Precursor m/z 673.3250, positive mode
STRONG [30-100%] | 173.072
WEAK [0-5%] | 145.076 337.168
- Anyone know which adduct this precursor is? [2M+H]+
- Exact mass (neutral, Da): 336.1586
- What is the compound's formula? C19H20N4O2
- Groups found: amide; benzene ring; imidazole
- Top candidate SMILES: Cc1nc2cc(C(=O)NCCNC(=O)c3ccccc3)ccc2n1C
- Instrument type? Bruker timsTOF Pro 2
- CE: 60 eV
- CCS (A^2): 242.8
